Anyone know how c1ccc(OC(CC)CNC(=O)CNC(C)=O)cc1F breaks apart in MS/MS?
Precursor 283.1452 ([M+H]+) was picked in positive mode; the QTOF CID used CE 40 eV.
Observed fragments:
Strong (>30%)	72.081 [C4H10N+], 129.104 [C6H13N2O+]
Medium (5-30%)	100.040 [C4H6NO2+], 75.056 [C2H7N2O+], 72.044 [C3H6NO+], 125.040 [C7H6FO+], 87.056 [C3H7N2O+], 137.041 [C8H6FO+]
Weak (<5%)	100.075 [C5H10NO+], 84.080 [C5H10N+], 171.109, 70.065 [C4H8N+], 97.046 [C6H6F+]
